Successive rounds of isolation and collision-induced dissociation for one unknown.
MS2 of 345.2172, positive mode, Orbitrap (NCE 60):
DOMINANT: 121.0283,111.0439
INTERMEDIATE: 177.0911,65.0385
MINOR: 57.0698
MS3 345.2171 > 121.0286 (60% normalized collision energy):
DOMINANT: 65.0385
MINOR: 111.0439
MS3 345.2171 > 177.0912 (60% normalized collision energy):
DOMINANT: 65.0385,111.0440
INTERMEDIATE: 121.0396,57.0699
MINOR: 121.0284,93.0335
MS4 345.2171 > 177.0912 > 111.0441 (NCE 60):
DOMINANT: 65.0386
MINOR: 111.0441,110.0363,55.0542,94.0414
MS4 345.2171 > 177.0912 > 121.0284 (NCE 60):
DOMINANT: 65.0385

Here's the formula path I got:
C20H29N2O3+ -(C13H24N2O)-> C7H5O2+
C20H29N2O3+ -(C9H16N2O)-> C11H13O2+ -(C4H8)-> C7H5O2+
1. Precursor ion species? [M+H]+
2. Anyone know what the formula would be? C20H28N2O3
3. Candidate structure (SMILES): C(=O)(c1cccc(OCC(C)C)c1)N1CCCCC1C1CNC(=O)C1
